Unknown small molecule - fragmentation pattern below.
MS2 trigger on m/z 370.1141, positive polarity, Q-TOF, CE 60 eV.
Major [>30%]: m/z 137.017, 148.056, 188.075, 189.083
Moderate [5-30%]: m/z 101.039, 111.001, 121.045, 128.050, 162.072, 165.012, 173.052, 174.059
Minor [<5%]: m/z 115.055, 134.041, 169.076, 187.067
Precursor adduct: [M+H]+
What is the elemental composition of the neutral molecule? C18H16FN5OS
Which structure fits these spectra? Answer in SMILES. s1ccn2cc(CC(=O)NC(c3ccccc3F)c3nccn3C)nc12
